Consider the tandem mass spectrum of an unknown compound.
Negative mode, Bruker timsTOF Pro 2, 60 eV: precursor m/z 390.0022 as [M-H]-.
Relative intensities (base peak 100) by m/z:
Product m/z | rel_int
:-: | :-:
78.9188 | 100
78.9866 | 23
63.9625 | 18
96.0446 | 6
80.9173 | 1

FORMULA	C14H18BrNO5S
SMILES	O=S1(=O)CCC(NC(=O)c2cc(Br)c(OCC)c(OC)c2)C1
